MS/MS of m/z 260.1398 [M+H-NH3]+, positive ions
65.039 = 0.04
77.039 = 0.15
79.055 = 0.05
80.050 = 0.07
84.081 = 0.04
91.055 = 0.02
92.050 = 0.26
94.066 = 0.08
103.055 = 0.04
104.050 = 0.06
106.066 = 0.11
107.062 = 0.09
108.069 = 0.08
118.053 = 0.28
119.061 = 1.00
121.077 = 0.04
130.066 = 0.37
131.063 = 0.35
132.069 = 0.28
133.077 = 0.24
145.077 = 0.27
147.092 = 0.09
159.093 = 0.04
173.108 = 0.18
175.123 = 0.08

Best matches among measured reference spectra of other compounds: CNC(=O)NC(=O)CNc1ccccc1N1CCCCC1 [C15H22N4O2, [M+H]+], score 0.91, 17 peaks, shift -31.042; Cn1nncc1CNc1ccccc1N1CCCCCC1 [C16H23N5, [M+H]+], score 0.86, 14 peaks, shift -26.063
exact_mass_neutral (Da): 276.1586
Based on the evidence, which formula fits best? C14H20N4O2
Fragment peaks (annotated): 132.069 C8H8N2+, 131.063 C8H7N2+, 130.066 C9H8N+, 119.061 C7H7N2+, 118.053 C7H6N2+
Any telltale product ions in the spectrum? 77.039 = phenyl
Structure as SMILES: NC(=O)NC(=O)CNc1ccccc1N1CCCCC1
Instrument: Bruker timsTOF Pro 2
Energy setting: 60 eV
Collision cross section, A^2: 155.2
